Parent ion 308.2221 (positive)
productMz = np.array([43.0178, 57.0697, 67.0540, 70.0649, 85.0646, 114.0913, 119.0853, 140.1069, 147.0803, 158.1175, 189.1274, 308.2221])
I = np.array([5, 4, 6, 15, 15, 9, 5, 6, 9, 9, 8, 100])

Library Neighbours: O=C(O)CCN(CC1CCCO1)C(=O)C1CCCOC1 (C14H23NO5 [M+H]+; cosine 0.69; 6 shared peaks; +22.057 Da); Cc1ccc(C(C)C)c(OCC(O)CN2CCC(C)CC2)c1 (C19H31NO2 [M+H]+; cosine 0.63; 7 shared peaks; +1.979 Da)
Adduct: [M+H]+
Neutral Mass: 307.2147
Formula: C18H29NO3
Diagnostic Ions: 57.0697 = butyl cation
Smiles: Cc1ccc(C(C)C)c(OCC(O)CNCC2CCCO2)c1
Instrument: Orbitrap ID-X, MSn scans merged into one pseudo-MS2
Collision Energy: merged NCE 20/40/45/60
